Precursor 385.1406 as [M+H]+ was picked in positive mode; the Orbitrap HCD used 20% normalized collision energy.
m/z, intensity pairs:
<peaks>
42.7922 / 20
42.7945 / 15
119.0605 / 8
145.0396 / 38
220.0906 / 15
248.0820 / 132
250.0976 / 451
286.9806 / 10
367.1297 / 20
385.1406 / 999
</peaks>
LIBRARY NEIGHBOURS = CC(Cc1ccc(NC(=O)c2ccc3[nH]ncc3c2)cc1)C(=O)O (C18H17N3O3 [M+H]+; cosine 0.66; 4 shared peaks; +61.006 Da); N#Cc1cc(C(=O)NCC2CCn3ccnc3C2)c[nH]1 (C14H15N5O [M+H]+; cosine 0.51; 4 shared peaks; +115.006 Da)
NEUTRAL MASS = 384.1335
FORMULA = C21H16N6O2
FRAGMENTS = 250.0976 C15H12N3O+; 248.0820 C15H10N3O+; 145.0396 C8H5N2O+
GROUPS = amide, benzene ring, pyridine, imidazole
SMILES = c1cc(Cn2nc3ccccn3c2=O)cc(NC(=O)c2ccc3cncn3c2)c1
